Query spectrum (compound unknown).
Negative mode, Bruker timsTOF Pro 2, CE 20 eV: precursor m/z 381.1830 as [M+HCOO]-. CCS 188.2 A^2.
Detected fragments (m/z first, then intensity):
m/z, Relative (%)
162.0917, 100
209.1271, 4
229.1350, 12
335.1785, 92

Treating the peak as [M+HCOO]- leaves a neutral of 381.1830 - 44.9982 = 336.1848 Da.
formula_candidates=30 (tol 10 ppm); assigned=C18H25FN2O3; error=-0.4 ppm; rdbe=7
Product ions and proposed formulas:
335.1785 C18H24FN2O3-, loss of formic acid from the adduct (CH2O2)
229.1350 C14H17N2O-, loss of C5H9FO4
162.0917 C10H12NO-, loss of C9H14FNO4
Bond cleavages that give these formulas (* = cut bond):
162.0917 *N1Cc2ccccc2OC(C)C1
Result: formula C18H25FN2O3, SMILES CC1CN(C(=O)NCC2(CF)CCOCC2)Cc2ccccc2O1
